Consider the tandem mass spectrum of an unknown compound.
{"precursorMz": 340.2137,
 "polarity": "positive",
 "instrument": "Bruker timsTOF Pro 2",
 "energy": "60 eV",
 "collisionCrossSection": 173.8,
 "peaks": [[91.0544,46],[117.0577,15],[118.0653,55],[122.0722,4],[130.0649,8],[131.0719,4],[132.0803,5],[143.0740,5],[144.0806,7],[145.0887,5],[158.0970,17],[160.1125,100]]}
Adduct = [M+H]+
Formula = C19H25N5O
Smiles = C(=O)(C1CCc2nncn2C1)N(C)Cc1ccccc1N1CCCC1
